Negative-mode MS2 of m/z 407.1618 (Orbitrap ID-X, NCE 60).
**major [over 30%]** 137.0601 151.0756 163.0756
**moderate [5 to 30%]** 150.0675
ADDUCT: [M+Cl]-
FORMULA: C22H28O5
CLASS: Lipids and lipid-like molecules > Steroids and steroid derivatives > Hydroxysteroids
GROUPS: ketone; alcohol; steroid-type tetracycle
SMILES: C12=CC(=O)C=CC1(C)C1C(=O)CC3(C)C(CC(C)C3(O)C(=O)CO)C1CC2
NAME: meprednisone
